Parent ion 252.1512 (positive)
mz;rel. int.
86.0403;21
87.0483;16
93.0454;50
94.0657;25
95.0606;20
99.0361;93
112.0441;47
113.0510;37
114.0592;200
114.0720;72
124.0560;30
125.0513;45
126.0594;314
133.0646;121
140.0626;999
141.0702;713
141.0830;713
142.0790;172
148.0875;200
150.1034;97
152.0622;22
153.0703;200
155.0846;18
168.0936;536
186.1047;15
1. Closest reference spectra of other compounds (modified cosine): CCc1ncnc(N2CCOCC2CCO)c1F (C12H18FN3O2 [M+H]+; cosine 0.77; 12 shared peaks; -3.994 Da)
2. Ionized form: [M+H]+
3. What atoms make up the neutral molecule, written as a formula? C13H18FN3O
4. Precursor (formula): C13H19FN3O+
5. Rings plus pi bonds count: 6
6. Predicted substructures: morpholine, pyrimidine, aryl fluoride
7. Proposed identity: 3-cyclopropyl-4-(6-ethyl-5-fluoropyrimidin-4-yl)morpholine
8. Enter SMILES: C(C)c1ncnc(N2CCOCC2C2CC2)c1F
9. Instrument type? Bruker timsTOF Pro 2
10. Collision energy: 40 eV
11. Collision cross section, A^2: 155.6
